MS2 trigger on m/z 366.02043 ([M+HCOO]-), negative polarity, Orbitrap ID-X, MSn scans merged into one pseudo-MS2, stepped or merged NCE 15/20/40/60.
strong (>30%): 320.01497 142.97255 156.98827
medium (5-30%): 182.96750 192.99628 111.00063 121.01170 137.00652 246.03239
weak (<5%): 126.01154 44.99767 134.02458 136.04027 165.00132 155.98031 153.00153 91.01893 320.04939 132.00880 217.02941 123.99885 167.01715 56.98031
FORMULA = C15H12ClNO3S
NAME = N-(1,3-benzodioxol-5-yl)-2-[(4-chlorophenyl)sulfanyl]acetamide
SMILES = O=C(CSc1ccc(Cl)cc1)Nc1ccc2c(c1)OCO2
